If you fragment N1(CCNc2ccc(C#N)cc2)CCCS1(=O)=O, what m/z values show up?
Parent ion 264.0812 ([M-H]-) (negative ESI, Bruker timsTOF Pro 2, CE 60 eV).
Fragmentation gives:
strong (>30%): 63.963 [O2S-] 64.971 [HO2S-] 91.981 [CH2NO2S-]
medium (5-30%): 117.045 [C7H5N2-] 120.011 [C3H6NO2S-]
Ion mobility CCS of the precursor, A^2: 158.6
